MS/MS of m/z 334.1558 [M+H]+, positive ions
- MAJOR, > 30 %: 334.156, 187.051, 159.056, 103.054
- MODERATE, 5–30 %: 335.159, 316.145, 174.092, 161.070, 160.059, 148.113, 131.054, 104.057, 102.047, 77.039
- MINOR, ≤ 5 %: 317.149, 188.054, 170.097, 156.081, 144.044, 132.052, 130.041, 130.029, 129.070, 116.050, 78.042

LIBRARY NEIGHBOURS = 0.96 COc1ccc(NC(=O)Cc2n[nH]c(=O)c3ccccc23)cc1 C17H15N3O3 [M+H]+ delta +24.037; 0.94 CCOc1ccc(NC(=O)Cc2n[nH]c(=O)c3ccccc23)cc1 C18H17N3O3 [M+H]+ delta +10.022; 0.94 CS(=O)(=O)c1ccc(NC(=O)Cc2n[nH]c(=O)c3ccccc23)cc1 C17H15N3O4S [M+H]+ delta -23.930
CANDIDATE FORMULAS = C11H21FN7O2P (+2.1 ppm), C20H19N3O2 (+2.4 ppm), C19H24ClNO2 (-3.1 ppm), C14H21F2N3O4 (-4.5 ppm), C18H18F3N3 (+9.7 ppm); 49 CHNOPSFCl formulas within 10 ppm
FORMULA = C20H19N3O2
NEUTRAL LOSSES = H2O (water) to 316.145
GROUPS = amide, benzene ring
SMILES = O=C(Cc1n[nH]c(=O)c2ccccc12)Nc1cccc2c1CCCC2
INSTRUMENT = Bruker timsTOF Pro 2
COLLISION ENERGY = 20/40/60 eV combined
CCS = 180.6
